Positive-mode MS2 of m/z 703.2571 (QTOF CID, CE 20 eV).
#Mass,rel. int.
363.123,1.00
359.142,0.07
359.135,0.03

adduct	[2M+Na]+
formula	C18H17FN4O2
fragments	363.123 C18H17FN4NaO2+
